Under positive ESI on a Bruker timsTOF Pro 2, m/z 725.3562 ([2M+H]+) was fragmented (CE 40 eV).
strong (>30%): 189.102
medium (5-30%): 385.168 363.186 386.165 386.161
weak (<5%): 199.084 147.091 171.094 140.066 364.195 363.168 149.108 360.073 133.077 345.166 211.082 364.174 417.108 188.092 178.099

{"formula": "C21H22N4O2", "fragments": "189.102 C11H13N2O+; 147.091 C9H11N2+", "rdbe": "13", "smiles": "c1ccc2c(c1)NC(=O)C(C)CN2Cc1nc(CCc2ccccc2)no1"}
